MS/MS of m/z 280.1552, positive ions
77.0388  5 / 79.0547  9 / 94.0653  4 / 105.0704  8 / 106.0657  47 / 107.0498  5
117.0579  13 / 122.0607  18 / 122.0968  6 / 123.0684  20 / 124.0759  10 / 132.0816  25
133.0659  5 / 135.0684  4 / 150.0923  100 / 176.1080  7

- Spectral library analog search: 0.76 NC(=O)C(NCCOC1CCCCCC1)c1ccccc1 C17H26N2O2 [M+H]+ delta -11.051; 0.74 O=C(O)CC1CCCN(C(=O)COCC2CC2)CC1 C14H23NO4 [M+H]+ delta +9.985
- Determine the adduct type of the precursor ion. [M+H]+
- Possible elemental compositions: C12H22FNO5 (-1.0 ppm), C16H17N5 (-1.7 ppm), C15H21NO4 (+3.1 ppm), C13H26FNS2 (-4.1 ppm), C12H25NO4S (-9.0 ppm); 15 CHNOPSFCl formulas within 10 ppm
- Give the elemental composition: C15H21NO4
- Which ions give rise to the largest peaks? 150.0923 C9H12NO+, 132.0816 C9H10N+, 106.0657 C7H8N+
- RDBE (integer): 6
- Identify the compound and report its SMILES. CCCC(=O)Nc1ccc(C)c(OC(C)C(=O)OC)c1
- MS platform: Bruker timsTOF Pro 2
- Which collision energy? 40 eV
- CCS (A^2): 165.0
